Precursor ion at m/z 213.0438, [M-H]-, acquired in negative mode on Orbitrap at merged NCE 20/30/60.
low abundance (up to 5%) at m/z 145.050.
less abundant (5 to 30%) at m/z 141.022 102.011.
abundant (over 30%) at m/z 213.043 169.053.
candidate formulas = C9H11ClN2O2 (+0.8 ppm), C8H11N2O3P (+1.6 ppm), C5H12FN2O4P (-3.7 ppm); 7 CHNOPSFCl formulas within 5 ppm
formula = C9H11ClN2O2
fragments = 141.022 C6H6ClN2-
name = 2-(4-chloro-3-cyclopropyl-1H-pyrazol-1-yl)propanoic acid
smiles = CC(C(=O)O)n1cc(Cl)c(C2CC2)n1
